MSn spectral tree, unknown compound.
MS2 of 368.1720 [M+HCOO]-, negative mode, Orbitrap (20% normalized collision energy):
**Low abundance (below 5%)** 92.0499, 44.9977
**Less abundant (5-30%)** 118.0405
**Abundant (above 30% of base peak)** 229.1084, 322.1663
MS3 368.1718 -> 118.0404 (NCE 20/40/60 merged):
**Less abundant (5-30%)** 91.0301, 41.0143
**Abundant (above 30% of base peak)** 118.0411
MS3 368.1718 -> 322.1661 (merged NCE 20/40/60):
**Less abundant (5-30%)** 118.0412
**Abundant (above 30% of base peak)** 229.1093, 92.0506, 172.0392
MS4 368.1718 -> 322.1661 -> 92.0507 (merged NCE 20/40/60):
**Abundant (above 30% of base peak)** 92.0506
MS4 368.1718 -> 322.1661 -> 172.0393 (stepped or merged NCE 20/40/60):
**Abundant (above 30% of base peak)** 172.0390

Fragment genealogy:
C19H22N5O3- -(C13H18N2O3)-> C6H4N3-
C19H22N5O3- -(CH2O2)-> C18H20N5O- -(C12H14N4O)-> C6H6N-
C19H22N5O3- -(CH2O2)-> C18H20N5O- -(C10H16N)-> C8H4N4O-
1. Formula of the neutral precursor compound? C18H21N5O
2. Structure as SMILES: CC(C)CC(NC(=O)Nc1ccccc1)c1nnc2ccccn12
